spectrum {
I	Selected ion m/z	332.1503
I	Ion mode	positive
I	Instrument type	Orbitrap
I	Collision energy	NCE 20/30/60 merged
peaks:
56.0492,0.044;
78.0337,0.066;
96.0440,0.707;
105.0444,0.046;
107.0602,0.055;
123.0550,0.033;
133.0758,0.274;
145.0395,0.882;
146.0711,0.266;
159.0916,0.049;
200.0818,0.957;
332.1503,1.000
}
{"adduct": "[M+H]+", "formula": "C19H17N5O", "smiles": "c1cccc2nc(N3CC(n4c(C)nc5ccccc54)C3)cc(=O)n12"}
